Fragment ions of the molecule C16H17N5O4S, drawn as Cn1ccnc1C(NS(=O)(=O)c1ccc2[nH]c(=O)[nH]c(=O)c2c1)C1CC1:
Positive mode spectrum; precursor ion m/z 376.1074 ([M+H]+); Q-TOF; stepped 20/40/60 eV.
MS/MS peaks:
135.0922:100[C8H11N2+] 133.0764:27[C8H9N2+] 120.0685:16[C7H8N2+] 376.1085:11[C16H18N5O4S+] 119.0609:8[C7H7N2+] 95.0612:3[C5H7N2+]
Collision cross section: 184.1
